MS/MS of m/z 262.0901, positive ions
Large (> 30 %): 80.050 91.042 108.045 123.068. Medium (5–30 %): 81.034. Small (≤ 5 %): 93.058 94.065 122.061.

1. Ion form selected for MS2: [M+H]+
2. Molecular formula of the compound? C14H15NO2S
3. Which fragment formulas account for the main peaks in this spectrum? 123.068 C7H9NO+; 108.045 C6H6NO+; 91.042 C6H5N+; 80.050 C5H6N+
4. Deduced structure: COc1cccc(CS(=O)c2ccc(C)cc2)n1
5. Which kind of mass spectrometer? Bruker timsTOF Pro 2
6. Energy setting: 60 eV
7. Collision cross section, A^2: 153.9
